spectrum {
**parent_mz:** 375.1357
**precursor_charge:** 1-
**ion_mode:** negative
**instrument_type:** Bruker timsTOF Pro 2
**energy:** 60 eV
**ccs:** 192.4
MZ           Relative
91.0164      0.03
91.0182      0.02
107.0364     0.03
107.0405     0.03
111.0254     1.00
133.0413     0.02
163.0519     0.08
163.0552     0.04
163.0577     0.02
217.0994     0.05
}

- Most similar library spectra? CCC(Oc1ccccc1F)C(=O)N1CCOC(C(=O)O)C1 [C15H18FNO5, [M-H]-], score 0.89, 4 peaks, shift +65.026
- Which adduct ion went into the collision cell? [M+HCOO]-
- Formula: C18H19FN2O3
- Note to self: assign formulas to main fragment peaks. 163.0519 C8H7N2O2-, 111.0254 C6H4FO-
- What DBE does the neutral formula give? 10
- What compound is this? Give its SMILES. Cc1cc(=O)[nH]cc1C(=O)N1CCC(Oc2ccccc2F)CC1
